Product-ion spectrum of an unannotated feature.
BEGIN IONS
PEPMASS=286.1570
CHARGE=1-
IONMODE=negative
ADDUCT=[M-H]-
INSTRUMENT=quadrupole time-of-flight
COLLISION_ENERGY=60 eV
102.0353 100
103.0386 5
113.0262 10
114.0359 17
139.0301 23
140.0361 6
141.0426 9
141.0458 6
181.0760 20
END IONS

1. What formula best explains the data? C16H21N3O2
2. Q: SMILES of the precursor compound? CC(C)CC(NC(=O)c1ccc(C#N)cc1)C(=O)N(C)C
